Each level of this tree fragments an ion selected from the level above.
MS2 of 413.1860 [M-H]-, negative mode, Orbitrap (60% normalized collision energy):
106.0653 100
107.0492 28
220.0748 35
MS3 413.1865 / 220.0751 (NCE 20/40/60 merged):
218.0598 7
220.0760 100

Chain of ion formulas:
C26H25N2O3-, minus C11H15NO2 gives C15H10NO-
Formula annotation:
C26H26N2O3
Which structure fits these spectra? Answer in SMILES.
COc1ccc(C(CNC(=O)COc2cccc(C)c2)c2c[nH]c3ccccc23)cc1
Annotated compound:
N-[2-(1H-indol-3-yl)-2-(4-methoxyphenyl)ethyl]-2-(3-methylphenoxy)acetamide
